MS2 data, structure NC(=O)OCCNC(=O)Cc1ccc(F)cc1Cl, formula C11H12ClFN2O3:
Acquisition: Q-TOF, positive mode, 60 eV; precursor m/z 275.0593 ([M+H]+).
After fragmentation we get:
strong (>30%): 143.0054 [C7H5ClF+] 215.0260
medium (5-30%): 94.0634
CCS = 228.2
